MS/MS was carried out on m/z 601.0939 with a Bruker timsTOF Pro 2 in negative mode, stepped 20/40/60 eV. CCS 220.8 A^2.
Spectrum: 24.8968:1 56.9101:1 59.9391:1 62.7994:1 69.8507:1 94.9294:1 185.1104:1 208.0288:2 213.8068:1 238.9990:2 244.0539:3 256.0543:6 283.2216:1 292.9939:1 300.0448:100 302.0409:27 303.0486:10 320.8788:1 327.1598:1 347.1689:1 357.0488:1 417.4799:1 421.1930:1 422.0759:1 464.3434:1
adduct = [2M-H]-
neutral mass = 301.0517
formula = C13H13ClFNO4
fragments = 300.0448 C13H12ClFNO4-, 256.0543 C12H12ClFNO2-
smiles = O=C(O)CC1COCCN1C(=O)c1ccc(F)c(Cl)c1
